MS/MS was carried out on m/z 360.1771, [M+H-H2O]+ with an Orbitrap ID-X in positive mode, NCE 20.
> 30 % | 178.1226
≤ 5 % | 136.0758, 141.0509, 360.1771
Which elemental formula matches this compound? C21H25F2NO3. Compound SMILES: CC(C)Oc1ccc(C(O)CNC(=O)CC(C)c2ccc(F)cc2F)cc1.
